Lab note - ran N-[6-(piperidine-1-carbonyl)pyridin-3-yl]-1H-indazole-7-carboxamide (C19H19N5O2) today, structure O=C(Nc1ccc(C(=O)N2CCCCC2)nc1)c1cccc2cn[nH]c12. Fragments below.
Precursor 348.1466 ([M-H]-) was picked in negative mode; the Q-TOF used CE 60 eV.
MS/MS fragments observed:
Mass = 90.034 92.037 93.045 117.046 120.031 192.055 204.114 303.124
RA = 4 6 3 100 2 3 43 5
annotation = [C6H4N-] [C5H4N2-] [C5H5N2-] [C7H5N2-] - - [C11H14N3O-] -
